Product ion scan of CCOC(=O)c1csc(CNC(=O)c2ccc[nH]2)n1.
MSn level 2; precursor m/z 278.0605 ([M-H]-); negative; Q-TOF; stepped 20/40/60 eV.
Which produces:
| m/z | rel. int. | ion |
|---|---|---|
| 65.998 | 2 |  |
| 81.976 | 37 | C3NS- |
| 83.992 | 12 | C3H2NS- |
| 113.018 | 4 | C4H5N2S- |
| 121.041 | 3 | C6H5N2O- |
| 127.981 | 15 | C4H2NO2S- |
| 133.041 | 5 |  |
| 156.013 | 100 | C6H6NO2S- |
| 193.043 | 5 |  |
| 232.018 | 3 | C10H6N3O2S- |
| 234.070 | 6 | C11H12N3OS- |
| 278.061 | 60 | C12H12N3O3S- |
Ion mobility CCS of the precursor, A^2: 170.3
